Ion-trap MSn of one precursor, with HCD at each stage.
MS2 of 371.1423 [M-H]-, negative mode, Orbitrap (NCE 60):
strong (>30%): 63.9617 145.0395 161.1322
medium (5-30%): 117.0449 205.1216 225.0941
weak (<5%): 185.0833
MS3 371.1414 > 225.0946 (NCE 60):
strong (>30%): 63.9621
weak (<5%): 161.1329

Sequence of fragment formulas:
C20H23N2O3S- -(C8H6N2O)-> C12H17O2S-
FORMULA: C20H24N2O3S
SMILES: Cc1cc(C(C)(C)C)cc(C)c1S(=O)(=O)N1CC(=O)Nc2ccccc21
